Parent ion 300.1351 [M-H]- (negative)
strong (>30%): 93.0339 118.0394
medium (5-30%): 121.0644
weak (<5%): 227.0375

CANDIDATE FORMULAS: C16H19N3O3 (-0.9 ppm), C8H20FN5O6 (+8.7 ppm), C16H19F4N (-9.9 ppm); 30 CHNOPSFCl formulas within 10 ppm
FORMULA: C16H19N3O3
PRECURSOR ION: C16H18N3O3-
RDBE: 9
SMILES: C1CC(C2CCC(C(=O)O)O2)CCN1c1ncccc1C#N
NAME: (2R,5S)-5-[1-(3-cyanopyridin-2-yl)piperidin-4-yl]oxolane-2-carboxylic acid
INSTRUMENT: Bruker timsTOF Pro 2
COLLISION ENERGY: 60 eV
CCS: 201.9
